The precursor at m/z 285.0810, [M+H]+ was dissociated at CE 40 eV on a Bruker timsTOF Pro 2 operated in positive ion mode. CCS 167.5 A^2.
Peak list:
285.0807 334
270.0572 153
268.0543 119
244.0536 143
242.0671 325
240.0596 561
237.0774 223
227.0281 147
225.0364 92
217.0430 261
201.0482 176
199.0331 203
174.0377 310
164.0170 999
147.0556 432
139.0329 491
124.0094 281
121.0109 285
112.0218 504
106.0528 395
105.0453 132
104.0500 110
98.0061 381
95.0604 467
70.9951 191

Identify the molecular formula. C14H12N4OS. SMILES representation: Cn1cc(-c2csc(-c3cccc(C(N)=O)c3)n2)cn1. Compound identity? 3-[4-(1-methyl-1H-pyrazol-4-yl)-1,3-thiazol-2-yl]benzamide.
